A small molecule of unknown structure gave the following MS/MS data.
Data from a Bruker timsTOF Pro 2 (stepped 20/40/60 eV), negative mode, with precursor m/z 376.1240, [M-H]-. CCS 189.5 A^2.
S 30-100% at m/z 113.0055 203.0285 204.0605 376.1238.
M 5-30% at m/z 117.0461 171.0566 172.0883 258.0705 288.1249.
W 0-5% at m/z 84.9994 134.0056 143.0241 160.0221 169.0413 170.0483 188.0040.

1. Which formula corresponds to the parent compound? C20H19N5OS
2. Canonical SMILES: Cc1nnc(SC(C)C(=O)Nc2cccc(C#N)c2)n1Cc1ccccc1
